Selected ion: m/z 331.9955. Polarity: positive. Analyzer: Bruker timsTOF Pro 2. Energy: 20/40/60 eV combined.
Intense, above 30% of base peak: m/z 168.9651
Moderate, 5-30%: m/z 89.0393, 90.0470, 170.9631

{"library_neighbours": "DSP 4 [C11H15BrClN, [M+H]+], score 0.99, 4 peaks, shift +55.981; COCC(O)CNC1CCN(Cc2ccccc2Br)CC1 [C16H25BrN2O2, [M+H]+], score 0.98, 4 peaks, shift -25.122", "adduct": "[M+H]+", "formula": "C12H14BrNO3S", "smiles": "C=CCNC(=O)CS(=O)(=O)Cc1ccc(Br)cc1"}
